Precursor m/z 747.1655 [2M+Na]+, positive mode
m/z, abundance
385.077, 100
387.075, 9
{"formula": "C16H18N4O2S2", "precursor_ion": "C32H36N8NaO4S4+", "instrument": "Bruker timsTOF Pro 2", "collision_energy": "40 eV", "ccs": "254.4"}
